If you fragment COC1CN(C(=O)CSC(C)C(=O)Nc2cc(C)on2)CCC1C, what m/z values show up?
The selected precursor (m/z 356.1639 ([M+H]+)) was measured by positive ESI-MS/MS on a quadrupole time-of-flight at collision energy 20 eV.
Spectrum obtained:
strong (>30%): 230.121 258.117
medium (5-30%): 249.186 356.161
Ion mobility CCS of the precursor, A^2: 183.9
